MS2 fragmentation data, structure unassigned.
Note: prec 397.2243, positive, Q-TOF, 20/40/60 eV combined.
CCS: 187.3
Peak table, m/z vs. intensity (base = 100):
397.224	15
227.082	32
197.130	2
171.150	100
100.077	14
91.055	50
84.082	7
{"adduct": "[M+H]+", "neutral_mass": "396.2161", "precursor_ion": "C22H29N4O3+", "fragments": "227.082 C13H11N2O2+; 171.150 C9H19N2O+; 100.077 C5H10NO+; 91.055 C7H7+; 84.082 C5H10N+", "diagnostic_ions": "100.077 = methylene-morpholinium, 91.055 = benzyl/tropylium", "formula": "C22H28N4O3", "rdbe": "11", "groups": "tertiary amine; urea; benzene ring; pyridine; morpholine; pyrrolidine", "smiles": "O=C(Nc1cccn(Cc2ccccc2)c1=O)N1CCC(CN2CCOCC2)C1"}
